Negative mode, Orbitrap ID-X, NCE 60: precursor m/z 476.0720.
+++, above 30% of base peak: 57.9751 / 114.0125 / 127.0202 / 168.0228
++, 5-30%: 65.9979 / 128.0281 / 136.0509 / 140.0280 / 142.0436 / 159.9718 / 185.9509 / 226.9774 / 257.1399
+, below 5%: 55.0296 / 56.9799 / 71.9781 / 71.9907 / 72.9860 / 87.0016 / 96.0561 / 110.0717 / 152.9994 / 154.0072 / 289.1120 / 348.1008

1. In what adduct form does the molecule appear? [M-H]-
2. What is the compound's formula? C21H21Cl2N5O2S
3. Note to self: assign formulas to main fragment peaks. 168.0228 C8H7ClNO-; 128.0281 C4H6N3S-; 114.0125 C3H4N3S-; 96.0561 C4H6N3-; 57.9751 CNS-
4. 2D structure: CC(NC(=O)CSc1nnc(CC(=O)Nc2ccc(Cl)c(Cl)c2)n1C)c1ccccc1
